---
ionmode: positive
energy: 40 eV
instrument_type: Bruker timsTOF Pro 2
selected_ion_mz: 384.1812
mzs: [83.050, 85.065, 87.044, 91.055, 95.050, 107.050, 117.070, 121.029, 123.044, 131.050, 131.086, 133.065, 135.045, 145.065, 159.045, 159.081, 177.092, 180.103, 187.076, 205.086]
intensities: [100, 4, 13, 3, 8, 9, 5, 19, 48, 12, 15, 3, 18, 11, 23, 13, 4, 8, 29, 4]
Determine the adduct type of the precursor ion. [M+H]+
Determine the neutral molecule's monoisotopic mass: 383.1733
What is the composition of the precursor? C22H26NO5+
Base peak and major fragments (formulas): 187.076 C12H11O2+, 159.045 C10H7O2+, 135.045 C8H7O2+, 131.086 C10H11+, 123.044 C7H7O2+, 121.029 C7H5O2+, 87.044 C4H7O2+, 83.050 C5H7O+
Peak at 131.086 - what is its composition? C10H11+
Precursor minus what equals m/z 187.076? C10H15NO3
What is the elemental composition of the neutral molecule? C22H25NO5
Rings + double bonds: 11
Notes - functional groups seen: amide; benzene ring
What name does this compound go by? N-[(2,3-dihydro-1,4-benzodioxin-2-yl)methyl]-N-methyl-2-[(oxolan-2-yl)methoxy]benzamide
Structure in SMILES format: CN(CC1COc2ccccc2O1)C(=O)c1ccccc1OCC1CCCO1
